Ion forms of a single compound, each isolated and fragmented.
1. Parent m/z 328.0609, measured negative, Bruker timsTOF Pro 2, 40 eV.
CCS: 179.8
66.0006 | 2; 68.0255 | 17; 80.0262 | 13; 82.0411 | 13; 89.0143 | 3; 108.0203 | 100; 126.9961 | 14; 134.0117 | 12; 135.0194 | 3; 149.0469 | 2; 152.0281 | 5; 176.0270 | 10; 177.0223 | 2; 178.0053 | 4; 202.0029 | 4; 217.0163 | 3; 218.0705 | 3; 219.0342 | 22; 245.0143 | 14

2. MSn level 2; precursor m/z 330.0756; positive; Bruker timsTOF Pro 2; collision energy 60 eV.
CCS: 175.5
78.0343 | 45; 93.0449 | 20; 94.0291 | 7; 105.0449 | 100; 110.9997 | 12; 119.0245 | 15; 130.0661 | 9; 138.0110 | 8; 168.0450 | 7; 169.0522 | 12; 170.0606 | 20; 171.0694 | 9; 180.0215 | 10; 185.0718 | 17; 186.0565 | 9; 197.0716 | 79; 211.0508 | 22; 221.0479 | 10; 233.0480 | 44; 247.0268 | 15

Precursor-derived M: 329.0682 from 328.0609 as [M-H]-; 329.0683 from 330.0756 as [M+H]+.
{"formula": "C15H12ClN5O2", "fragments": "from the [M-H]- precursor, 245.0143 C12H6ClN2O2-, 219.0342 C11H8ClN2O-, 126.9961 C6H4ClO-, 108.0203 C4H2N3O-, 68.0255 C2H2N3-", "smiles": "O=C(Cn1cncn1)Nc1ccnc(Oc2ccccc2Cl)c1"}
